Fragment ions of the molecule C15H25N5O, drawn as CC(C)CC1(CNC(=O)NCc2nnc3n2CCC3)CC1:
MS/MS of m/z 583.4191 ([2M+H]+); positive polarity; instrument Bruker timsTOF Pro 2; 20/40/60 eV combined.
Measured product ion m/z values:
122.0722:12[C6H8N3+] 139.0985:60[C6H11N4+] 165.0783:33[C7H9N4O+] 182.1058:2 292.2143:100[C15H26N5O+]
CCS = 242.3
